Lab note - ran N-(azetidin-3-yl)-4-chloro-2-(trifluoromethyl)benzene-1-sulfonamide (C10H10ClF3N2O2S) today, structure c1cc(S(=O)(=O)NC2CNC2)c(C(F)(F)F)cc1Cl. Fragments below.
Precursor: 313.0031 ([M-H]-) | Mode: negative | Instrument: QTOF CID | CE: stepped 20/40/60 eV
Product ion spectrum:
313.003|100.0 [C10H9ClF3N2O2S-] / 193.004|92.4 / 283.976|86.1 [C9H6ClF3NO2S-] / 220.014|19.1 / 213.974|17.0 [C8H5ClNO2S-] / 178.988|15.5 [C7H3ClF3-] / 172.997|5.8 / 152.991|4.7 / 177.997|2.1 [C8H4NO2S-]
Collision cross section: 167.9
